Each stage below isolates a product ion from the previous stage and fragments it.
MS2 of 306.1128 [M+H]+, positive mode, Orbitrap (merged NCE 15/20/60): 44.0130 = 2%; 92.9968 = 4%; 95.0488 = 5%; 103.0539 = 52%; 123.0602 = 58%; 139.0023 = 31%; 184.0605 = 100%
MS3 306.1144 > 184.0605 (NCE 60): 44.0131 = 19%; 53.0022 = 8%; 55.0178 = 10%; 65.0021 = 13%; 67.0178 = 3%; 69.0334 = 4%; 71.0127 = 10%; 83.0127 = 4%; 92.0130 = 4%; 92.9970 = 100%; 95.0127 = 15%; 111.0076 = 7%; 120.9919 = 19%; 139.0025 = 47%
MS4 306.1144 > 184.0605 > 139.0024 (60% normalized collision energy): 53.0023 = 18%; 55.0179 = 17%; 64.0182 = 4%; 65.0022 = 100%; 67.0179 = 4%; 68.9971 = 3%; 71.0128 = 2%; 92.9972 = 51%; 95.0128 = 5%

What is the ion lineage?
C16H17FNO4+ -(C8H7F)-> C8H10NO4+ -(C2H7N)-> C6H3O4+
formula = C16H16FNO4
name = 5-{ethyl[1-(4-fluorophenyl)ethyl]carbamoyl}furan-3-carboxylic acid
smiles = CCN(C(=O)c1cc(C(=O)O)co1)C(C)c1ccc(F)cc1
